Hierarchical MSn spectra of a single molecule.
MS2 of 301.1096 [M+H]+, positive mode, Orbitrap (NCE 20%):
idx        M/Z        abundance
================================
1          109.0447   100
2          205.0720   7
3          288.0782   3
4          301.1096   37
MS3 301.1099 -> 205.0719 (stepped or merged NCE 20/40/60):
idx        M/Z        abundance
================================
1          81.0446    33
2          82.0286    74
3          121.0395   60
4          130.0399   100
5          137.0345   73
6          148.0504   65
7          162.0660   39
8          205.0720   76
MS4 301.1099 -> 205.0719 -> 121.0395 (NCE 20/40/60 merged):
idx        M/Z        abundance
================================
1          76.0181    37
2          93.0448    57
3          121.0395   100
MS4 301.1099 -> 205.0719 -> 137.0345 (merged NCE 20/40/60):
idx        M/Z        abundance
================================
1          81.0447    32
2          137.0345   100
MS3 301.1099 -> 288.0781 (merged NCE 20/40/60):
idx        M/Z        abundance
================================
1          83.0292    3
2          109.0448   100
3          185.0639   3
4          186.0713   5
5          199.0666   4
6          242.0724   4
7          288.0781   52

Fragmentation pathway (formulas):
C15H14FN4O2+ -(C6H5F)-> C9H9N4O2+
- Suggest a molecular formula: C15H13FN4O2
- 2D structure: CN(Cc1ccccc1F)C(=O)c1cccn2c(=O)[nH]nc12
